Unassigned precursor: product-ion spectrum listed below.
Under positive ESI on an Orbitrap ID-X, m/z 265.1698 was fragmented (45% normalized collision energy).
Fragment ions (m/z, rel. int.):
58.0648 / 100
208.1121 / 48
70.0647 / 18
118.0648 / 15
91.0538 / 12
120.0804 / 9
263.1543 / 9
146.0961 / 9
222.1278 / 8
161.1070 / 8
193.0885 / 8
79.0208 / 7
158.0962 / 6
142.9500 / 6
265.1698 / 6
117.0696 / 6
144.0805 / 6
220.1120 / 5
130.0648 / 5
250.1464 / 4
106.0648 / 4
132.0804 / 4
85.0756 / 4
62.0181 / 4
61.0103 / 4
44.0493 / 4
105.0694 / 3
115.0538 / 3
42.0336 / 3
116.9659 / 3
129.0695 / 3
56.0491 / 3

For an [M+H]+ ion, the uncharged species has mass 265.1698 - 1.0073 = 264.1625 Da.
Considering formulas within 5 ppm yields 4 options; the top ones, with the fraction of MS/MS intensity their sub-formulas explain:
C18H20N2 -0.5 ppm, 93%
C8H18F2N8 +1.0 ppm, 80%
C15H21FN2O -4.8 ppm, 76%
Fragment-based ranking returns C18H20N2; error = -0.5 ppm, RDBE = 10.
Diagnostic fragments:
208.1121 C15H14N+, loss of C3H7N
118.0648 C8H8N+, loss of C10H13N
91.0538 C7H7+, loss of C11H14N2; benzyl/tropylium
70.0647 C4H8N+, loss of C14H13N
58.0648 C3H8N+, loss of C15H13N
The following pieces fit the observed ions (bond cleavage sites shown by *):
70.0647 *CCN(C)C*
Best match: mianserin (C18H20N2), SMILES CN1CCN2c3ccccc3Cc3ccccc3C2C1
Likely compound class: Dibenzazepines
